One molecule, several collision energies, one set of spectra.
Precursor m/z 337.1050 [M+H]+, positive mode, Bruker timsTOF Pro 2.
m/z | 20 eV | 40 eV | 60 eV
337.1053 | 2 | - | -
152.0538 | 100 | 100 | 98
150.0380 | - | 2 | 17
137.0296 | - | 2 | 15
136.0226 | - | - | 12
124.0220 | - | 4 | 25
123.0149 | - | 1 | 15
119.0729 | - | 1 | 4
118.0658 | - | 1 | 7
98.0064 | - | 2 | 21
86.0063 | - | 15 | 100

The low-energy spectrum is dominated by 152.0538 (C8H10NS+), the high-energy spectrum by 86.0063 (C3H4NS+).
1. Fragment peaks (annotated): 152.0538 C8H10NS+, 150.0380 C8H8NS+, 137.0296 C7H7NS+, 136.0226 C7H6NS+, 124.0220 C6H6NS+, 123.0149 C6H5NS+, 98.0064 C4H4NS+, 86.0063 C3H4NS+
2. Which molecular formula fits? C16H20N2O2S2
3. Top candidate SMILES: CCc1cccc(S(=O)(=O)NC2(c3nccs3)CCCC2)c1
